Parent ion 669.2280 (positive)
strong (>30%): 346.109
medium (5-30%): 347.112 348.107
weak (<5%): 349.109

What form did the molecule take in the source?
[2M+Na]+
exact_mass_neutral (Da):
323.1191
What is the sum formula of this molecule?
C16H21NO4S
Degrees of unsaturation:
7
Instrument:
Bruker timsTOF Pro 2
Collision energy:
stepped 20/40/60 eV
Collision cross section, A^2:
272.4
